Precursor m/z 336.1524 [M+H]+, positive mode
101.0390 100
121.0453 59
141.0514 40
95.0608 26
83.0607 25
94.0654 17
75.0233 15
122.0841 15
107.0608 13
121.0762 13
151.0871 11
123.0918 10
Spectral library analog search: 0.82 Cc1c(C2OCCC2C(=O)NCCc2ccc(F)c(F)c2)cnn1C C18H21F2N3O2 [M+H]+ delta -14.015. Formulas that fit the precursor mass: C17H19F2N3O2 (+1.8 ppm), C15H24F2NO3P (-3.2 ppm), C19H26ClNS (-6.9 ppm), C15H18F5N3 (+9.1 ppm); 45 CHNOPSFCl formulas within 10 ppm. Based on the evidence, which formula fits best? C17H19F2N3O2. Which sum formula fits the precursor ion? C17H20F2N3O2+. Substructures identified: amide, benzene ring, pyrazole, aryl fluoride. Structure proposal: C(=O)(NCCc1cc(F)cc(F)c1)C1CCOC1c1ccnn1C. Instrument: Bruker timsTOF Pro 2. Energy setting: 60 eV. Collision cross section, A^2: 171.5.
